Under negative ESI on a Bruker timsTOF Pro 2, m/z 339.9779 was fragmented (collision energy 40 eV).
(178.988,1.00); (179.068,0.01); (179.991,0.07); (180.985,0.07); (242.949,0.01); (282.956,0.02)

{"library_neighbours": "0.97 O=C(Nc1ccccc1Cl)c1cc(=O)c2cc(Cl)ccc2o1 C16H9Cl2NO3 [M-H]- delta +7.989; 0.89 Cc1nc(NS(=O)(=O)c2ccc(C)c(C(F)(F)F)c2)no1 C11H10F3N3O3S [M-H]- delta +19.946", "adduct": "[M-H]-", "candidate_formulas": "C10H7ClF3N3O3S (+0.9 ppm), C12H9FN3O2PS2 (-1.8 ppm), C18H9Cl2NS (+5.6 ppm), C8H11Cl2F2NO7 (-8.5 ppm), C11H6ClFN5O3P (-8.5 ppm); 95 CHNOPSFCl formulas within 10 ppm", "formula": "C10H7ClF3N3O3S", "smiles": "Cc1nc(NS(=O)(=O)c2ccc(Cl)cc2C(F)(F)F)no1"}
